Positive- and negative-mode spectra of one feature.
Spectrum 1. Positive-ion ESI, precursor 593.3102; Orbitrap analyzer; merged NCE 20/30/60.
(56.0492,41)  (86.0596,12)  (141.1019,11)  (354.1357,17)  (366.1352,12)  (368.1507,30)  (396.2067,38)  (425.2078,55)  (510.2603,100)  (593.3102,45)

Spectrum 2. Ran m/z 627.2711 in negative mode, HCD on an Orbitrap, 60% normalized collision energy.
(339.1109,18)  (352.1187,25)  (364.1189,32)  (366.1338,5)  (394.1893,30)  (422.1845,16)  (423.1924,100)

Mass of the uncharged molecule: 592.3029 from 593.3102 as [M+H]+; 592.3017 from 627.2711 as [M+Cl]-.
Q: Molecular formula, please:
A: C32H36N10O2
Q: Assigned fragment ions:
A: from the [M+H]+ precursor, 510.2603 C29H32N7O2+, 425.2078 C25H25N6O+, 368.1507 C22H18N5O+, 354.1357 C21H16N5O+, 56.0492 C3H6N+
Q: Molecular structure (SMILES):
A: c1(-c2nc3ccc(-c4nc5ccc(N6CCN(C)CC6)cc5[nH]4)cc3[nH]2)cccc(OCCCC(=O)NCCCN=[N+]=[N-])c1
Q: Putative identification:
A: Targapremir-210
